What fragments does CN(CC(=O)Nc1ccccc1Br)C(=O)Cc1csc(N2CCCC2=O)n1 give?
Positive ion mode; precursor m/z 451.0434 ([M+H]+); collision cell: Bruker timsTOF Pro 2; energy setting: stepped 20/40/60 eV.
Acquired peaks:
120.0684 ... 2
137.0709 ... 4
153.0484 ... 12 (C7H9N2S+)
181.0436 ... 91 (C8H9N2OS+)
209.0386 ... 100
252.0807 ... 44 (C11H14N3O2S+)
280.0753 ... 64 (C12H14N3O3S+)
451.0454 ... 9 (C18H20BrN4O3S+)
